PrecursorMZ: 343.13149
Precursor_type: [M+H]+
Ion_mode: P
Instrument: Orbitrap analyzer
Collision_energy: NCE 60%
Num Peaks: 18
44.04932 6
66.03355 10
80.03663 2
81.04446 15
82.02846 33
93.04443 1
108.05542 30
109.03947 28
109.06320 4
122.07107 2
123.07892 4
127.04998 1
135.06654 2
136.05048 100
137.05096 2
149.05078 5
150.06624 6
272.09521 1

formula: C16H15FN6O2
smiles: CNC(=O)CN(C)c1ncncc1-c1nc(-c2ccccc2F)no1
